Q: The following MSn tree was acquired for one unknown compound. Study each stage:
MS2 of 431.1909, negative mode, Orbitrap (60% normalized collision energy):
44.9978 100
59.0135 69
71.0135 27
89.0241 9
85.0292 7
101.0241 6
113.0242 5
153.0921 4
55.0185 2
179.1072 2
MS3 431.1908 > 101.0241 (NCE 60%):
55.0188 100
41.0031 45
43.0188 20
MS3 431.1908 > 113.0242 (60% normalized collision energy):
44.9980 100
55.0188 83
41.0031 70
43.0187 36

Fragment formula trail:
C20H31O10- -(C16H26O7)-> C4H5O3-
C20H31O10- -(C15H26O7)-> C5H5O3-
Question: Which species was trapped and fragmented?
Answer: [M+HCOO]-
Question: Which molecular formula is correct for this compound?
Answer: C19H30O8
Question: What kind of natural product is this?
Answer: Terpenoids; Apocarotenoids; Megastigmanes
Question: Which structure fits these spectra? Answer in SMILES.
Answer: CC1=CC(=O)CC(C)(C)C1C=CC(CO)OC1OC(CO)C(O)C(O)C1O
Question: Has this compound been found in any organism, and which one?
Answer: Opuntia ficus-indica
